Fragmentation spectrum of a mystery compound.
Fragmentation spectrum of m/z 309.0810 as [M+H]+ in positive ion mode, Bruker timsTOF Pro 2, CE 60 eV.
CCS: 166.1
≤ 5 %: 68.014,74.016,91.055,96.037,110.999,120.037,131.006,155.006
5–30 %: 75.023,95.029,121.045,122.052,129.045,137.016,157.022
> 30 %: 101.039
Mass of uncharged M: 308.0728
State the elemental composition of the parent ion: C15H15ClFN2O2+
MS2 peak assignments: 157.022 C8H7ClF+, 137.016 C8H6Cl+, 129.045 C8H5N2+, 122.052 C8H7F+, 121.045 C8H6F+, 101.039 C8H5+, 95.029 C6H4F+, 75.023 C6H3+
Which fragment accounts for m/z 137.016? C8H6Cl+
Which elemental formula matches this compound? C15H14ClFN2O2
Can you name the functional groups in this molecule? amide, benzene ring, aryl fluoride, aryl chloride
Please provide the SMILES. c1onc(C2CC2)c1C(=O)NC(C)c1ccc(F)cc1Cl
